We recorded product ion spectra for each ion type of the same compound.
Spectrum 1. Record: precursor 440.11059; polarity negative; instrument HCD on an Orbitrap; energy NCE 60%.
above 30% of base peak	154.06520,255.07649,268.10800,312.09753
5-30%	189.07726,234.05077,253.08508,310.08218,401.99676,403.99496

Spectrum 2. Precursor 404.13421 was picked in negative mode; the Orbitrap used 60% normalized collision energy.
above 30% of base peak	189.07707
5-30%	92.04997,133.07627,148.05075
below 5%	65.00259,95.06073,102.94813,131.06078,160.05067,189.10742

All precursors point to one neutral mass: 405.1412 from 440.11059 as [M+Cl]-; 405.1415 from 404.13421 as [M-H]-.
Q: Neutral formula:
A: C19H18F3N5O2
Q: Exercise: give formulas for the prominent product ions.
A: from the [M-H]- precursor, 92.04997 C6H6N-
Q: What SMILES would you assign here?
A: Cc1cc(C)n(-c2ccc(=O)n(CCNC(=O)c3cccc(C(F)(F)F)c3)n2)n1
